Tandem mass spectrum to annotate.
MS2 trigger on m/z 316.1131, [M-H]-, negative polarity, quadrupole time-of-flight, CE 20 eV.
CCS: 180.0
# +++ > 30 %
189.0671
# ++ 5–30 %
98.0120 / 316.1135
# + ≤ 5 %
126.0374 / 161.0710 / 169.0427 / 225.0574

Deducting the [M-H]- adduct from the precursor gives 316.1131 + 1.0073 = 317.1204 Da.
Elemental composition C16H19N3O2S (+1.8 ppm, RDBE 9), picked from 48 formulas within 10 ppm.
How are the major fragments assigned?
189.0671 C10H9N2O2-, loss of C6H9NS
161.0710 C9H9N2O-, loss of C7H9NOS
98.0120 C3H2N2O2-, loss of C13H16NS
Answer: C16H19N3O2S, CCCc1ncc(C(=O)NC(Cc2ccccc2)C(N)=O)s1
